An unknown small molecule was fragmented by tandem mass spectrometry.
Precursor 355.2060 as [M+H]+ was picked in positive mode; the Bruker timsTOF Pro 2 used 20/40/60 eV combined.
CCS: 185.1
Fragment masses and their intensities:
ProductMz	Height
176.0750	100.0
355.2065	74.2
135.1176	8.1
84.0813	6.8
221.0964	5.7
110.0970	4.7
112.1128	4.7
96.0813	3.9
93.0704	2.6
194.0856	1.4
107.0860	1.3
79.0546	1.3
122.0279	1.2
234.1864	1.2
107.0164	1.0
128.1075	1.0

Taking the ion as [M+H]+, the neutral mass is 355.2060 - 1.0073 = 354.1987 Da.
Taking C18H30N2O3S from the 42 candidates at 10 ppm (+2.9 ppm error, RDBE 5).
Product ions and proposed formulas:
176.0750 C7H14NO2S+, loss of C11H17NO
135.1176 C10H15+, loss of C8H16N2O3S
112.1128 C7H14N+, loss of C11H17NO3S
110.0970 C7H12N+, loss of C11H19NO3S
96.0813 C6H10N+, loss of C12H21NO3S
84.0813 C5H10N+, loss of C13H21NO3S
Proposed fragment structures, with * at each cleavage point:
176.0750 *C(C(C)C)N1CCCS1(=O)=O
135.1176 *C1CC2CC1C1CCCC21
Output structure CC(C)C(C(=O)NC1CC2CC1C1CCCC21)N1CCCS1(=O)=O, formula C18H30N2O3S.
